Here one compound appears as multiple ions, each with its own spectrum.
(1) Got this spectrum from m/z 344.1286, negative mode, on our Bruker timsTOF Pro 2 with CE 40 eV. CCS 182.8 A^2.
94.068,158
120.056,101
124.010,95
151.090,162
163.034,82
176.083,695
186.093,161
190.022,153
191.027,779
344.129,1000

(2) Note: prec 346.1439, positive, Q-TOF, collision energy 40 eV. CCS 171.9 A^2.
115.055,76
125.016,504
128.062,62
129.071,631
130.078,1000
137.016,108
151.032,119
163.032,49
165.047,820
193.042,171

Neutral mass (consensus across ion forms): 345.1359 from 344.1286 as [M-H]-, 345.1366 from 346.1439 as [M+H]+
1. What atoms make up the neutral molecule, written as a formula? C17H20ClN5O
2. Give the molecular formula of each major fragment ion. from the [M-H]- precursor, 190.022 C11H7ClO-; 186.093 C12H12NO-; 163.034 C10H8Cl-; 124.010 C7H5Cl-; 94.068 C6H8N-
3. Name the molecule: 1-{1-[(2-chlorophenyl)methyl]cyclopropanecarbonyl}-3-(1H-1,2,3,4-tetrazol-5-yl)piperidine
4. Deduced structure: O=C(N1CCCC(c2nnn[nH]2)C1)C1(Cc2ccccc2Cl)CC1
